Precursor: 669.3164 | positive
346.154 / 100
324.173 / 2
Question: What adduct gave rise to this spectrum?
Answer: [2M+Na]+
Question: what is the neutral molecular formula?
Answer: C16H22FN3O3
Question: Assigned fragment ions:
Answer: 346.154 C16H22FN3NaO3+
Question: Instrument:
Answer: Bruker timsTOF Pro 2
Question: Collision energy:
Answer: 20 eV
Question: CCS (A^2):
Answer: 253.2
